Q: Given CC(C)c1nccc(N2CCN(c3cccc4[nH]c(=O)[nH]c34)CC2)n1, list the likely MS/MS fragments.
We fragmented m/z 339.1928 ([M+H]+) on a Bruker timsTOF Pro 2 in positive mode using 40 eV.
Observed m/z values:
# above 30% of base peak
164.119 [C9H14N3+] / 339.194 [C18H23N6O+]
# 5-30%
131.061 [C8H7N2+] / 148.088 [C8H10N3+] / 149.096 / 174.067 [C9H8N3O+] / 176.083 [C9H10N3O+] / 190.134 [C11H16N3+] / 202.098 [C11H12N3O+]
# below 5%
121.077 [C7H9N2+] / 134.048 / 173.059
CCS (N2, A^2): 191.8
